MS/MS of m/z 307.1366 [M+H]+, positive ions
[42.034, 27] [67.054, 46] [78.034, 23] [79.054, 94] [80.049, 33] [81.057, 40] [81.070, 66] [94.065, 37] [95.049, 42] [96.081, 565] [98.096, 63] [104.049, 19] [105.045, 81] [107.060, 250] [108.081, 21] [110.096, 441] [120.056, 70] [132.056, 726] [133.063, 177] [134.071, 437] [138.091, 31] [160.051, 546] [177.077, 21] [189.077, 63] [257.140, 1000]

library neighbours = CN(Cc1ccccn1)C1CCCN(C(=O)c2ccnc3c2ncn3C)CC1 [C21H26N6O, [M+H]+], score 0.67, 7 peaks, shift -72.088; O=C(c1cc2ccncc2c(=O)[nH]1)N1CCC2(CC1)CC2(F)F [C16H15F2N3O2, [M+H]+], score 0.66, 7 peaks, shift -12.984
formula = C15H16F2N4O
fragments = 257.140 C14H17N4O+, 160.051 C8H6N3O+, 132.056 C7H6N3+, 110.096 C7H12N+, 96.081 C6H10N+
smiles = O=C(Cn1ncc2ncccc21)N1CCC2(CC1)CC2(F)F
instrument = Orbitrap ID-X
collision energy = NCE 60%
